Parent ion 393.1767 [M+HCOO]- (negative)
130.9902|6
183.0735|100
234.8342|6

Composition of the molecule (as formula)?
C15H23F3N4O2
Formula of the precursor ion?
C16H24F3N4O4-
Assigned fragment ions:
183.0735 C9H9F2N2-
Give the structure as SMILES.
Cc1nn(CC(F)(F)F)c(C)c1C(C)NC(=O)N1CCCC(O)C1
Instrument:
Bruker timsTOF Pro 2
Energy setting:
40 eV
Collision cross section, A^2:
188.2
